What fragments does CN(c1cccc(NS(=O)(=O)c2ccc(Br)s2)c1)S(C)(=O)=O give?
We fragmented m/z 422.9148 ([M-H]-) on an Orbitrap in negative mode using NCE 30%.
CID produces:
>30%: 78.918	200.041	343.929
5-30%: 231.059	422.916
<5%: 56.980	344.938
